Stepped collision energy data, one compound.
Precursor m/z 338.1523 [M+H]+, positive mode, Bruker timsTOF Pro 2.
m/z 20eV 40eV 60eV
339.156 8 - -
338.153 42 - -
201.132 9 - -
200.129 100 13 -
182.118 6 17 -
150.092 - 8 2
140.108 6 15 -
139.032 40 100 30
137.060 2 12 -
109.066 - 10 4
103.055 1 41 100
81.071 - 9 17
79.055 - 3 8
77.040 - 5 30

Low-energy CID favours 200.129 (C10H18NO3+), whereas high-energy CID favours 103.055 (C8H7+).
1. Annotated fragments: 200.129 C10H18NO3+, 182.118 C10H16NO2+, 140.108 C8H14NO+, 139.032 C8H8Cl+, 137.060 C8H9O2+, 103.055 C8H7+, 81.071 C6H9+, 77.040 C6H5+
2. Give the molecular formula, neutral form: C18H24ClNO3
3. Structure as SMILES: C1(C(=O)OC)CCC(C(=O)N(C)C(C)c2ccccc2Cl)CC1
